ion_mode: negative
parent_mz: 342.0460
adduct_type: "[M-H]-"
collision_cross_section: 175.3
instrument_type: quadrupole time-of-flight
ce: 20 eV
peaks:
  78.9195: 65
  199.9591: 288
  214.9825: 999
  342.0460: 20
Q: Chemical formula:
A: C13H18BrN3O3
Q: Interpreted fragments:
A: 214.9825 C7H8BrN2O-; 199.9591 C6H5BrN2O-; 78.9195 Br-
Q: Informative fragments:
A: 78.9195 = bromide
Q: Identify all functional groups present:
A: alcohol, methoxy, urea, pyridine, aryl bromide
Q: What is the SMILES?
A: COc1ncc(NC(=O)NC2CC(CO)C2)c(C)c1Br
Q: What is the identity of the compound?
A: 1-(5-bromo-6-methoxy-4-methylpyridin-3-yl)-3-[(1s,3s)-3-(hydroxymethyl)cyclobutyl]urea
